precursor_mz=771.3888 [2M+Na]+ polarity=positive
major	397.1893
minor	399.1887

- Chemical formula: C24H26N2O2
- What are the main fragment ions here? 397.1893 C24H26N2NaO2+
- Which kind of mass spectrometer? Bruker timsTOF Pro 2
- CE: 60 eV
- Collision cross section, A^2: 282.7
